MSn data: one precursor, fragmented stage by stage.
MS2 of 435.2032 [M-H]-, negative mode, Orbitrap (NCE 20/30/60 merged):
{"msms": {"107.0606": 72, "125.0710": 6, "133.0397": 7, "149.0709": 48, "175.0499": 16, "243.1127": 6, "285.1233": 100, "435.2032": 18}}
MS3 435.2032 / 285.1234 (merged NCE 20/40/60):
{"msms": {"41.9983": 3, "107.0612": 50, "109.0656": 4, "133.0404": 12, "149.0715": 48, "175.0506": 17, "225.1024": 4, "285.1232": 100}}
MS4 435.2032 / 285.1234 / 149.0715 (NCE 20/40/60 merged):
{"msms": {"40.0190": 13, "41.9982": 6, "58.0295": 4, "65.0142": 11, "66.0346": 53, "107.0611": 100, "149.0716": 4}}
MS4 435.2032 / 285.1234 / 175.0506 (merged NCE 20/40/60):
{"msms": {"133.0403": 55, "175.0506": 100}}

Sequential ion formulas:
C24H27N4O4-, minus C8H10N2O gives C16H17N2O3-, minus C8H8O2 gives C8H9N2O-
C24H27N4O4-, minus C8H10N2O gives C16H17N2O3-, minus C7H10O gives C9H7N2O2-
Formula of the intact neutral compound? C24H28N4O4. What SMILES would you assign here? N(C(C)=O)c1cccc(NC(=O)C2CCC(C(=O)Nc3cccc(NC(C)=O)c3)CC2)c1.
